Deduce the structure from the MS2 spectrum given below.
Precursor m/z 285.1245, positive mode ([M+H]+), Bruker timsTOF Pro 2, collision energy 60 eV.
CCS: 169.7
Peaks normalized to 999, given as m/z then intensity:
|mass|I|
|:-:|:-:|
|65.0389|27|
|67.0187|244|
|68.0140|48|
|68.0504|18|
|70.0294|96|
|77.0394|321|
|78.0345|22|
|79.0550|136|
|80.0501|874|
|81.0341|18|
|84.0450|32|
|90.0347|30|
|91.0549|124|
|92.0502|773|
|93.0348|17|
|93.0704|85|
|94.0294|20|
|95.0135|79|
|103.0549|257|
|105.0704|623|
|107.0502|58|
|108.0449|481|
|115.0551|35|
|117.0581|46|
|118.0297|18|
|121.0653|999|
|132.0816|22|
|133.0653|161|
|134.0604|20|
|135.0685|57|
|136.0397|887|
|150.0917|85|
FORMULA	C16H16N2O3
SMILES	Cc1cc(=O)c(C(=O)N2CCc3ccc(O)cc3C2)c[nH]1
NAME	5-(7-hydroxy-1,2,3,4-tetrahydroisoquinoline-2-carbonyl)-2-methyl-1,4-dihydropyridin-4-one
